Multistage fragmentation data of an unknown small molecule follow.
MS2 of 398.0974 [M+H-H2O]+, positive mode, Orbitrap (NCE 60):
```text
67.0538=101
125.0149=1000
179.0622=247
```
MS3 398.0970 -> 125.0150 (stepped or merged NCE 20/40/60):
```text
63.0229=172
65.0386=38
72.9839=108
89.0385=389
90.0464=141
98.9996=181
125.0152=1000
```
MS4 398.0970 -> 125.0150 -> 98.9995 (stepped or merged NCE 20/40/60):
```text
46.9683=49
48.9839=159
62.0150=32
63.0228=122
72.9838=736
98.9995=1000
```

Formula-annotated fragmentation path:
C22H21ClNO2S+ -(C15H15NO2S)-> C7H6Cl+ -(C2H2)-> C5H4Cl+
Suggest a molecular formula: C22H22ClNO3S. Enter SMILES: O=C(NCC(O)(c1ccsc1)c1ccco1)C1(c2ccc(Cl)cc2)CCCC1.
